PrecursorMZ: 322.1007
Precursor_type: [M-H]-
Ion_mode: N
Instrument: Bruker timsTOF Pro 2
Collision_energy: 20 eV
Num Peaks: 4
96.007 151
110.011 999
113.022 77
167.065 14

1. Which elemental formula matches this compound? C15H15F2N3O3
2. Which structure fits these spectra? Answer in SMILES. CC(c1ccc(F)c(F)c1)N(C)C(=O)Cn1[nH]c(=O)ccc1=O
